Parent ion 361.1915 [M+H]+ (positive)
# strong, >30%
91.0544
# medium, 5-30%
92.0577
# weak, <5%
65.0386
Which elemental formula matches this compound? C23H24N2O2. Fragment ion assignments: 91.0544 C7H7+. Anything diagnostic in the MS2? 91.0544 = benzyl/tropylium. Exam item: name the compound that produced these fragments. 3-(azepane-1-carbonyl)-1-benzyl-1,4-dihydroquinolin-4-one. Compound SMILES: C1CCCCN(C(=O)c2cn(Cc3ccccc3)c3ccccc3c2=O)C1. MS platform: Bruker timsTOF Pro 2. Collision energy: 60 eV. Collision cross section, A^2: 184.1.
